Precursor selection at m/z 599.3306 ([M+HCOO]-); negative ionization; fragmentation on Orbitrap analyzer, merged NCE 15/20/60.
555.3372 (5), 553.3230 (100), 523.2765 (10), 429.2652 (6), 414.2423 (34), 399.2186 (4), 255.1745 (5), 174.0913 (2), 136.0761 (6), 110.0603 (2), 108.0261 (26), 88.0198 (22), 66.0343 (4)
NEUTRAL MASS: 554.3320
FORMULA: C33H44F2N2O3
PRECURSOR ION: C34H45F2N2O5-
FRAGMENTS: 553.3230 C33H43F2N2O3-; 414.2423 C28H32NO2-; 255.1745 C18H23O-; 88.0198 C6H2N-
SMILES: CC1(C)CCC2(NC(=O)C(C)(F)F)CCC3(C)C(C(=O)C=C4C5(C)C=C(C#N)C(=O)C(C)(C)C5CCC43C)C2C1
NAME: Omaveloxolone
